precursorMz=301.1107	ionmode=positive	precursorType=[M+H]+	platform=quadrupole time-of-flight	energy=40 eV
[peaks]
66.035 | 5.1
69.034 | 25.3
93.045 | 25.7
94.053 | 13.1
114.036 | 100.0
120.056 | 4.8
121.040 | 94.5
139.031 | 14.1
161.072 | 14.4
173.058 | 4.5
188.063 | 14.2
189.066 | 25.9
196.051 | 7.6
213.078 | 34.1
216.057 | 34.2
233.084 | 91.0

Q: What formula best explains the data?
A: C15H13FN4O2
Q: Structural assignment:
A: c1cc(C(=O)Nc2ccncc2F)cc(NC(=O)C2CC2)n1
Q: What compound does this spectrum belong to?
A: 2-cyclopropaneamido-N-(3-fluoropyridin-4-yl)pyridine-4-carboxamide
